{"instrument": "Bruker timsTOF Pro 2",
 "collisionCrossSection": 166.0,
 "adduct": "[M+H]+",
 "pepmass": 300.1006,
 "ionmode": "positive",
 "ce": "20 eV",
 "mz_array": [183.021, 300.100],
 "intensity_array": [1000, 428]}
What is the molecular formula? C14H18ClNO4. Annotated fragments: 183.021 C9H8ClO2+. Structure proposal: OCC1CN(Cc2cc3c(cc2Cl)OCCO3)CC1O.
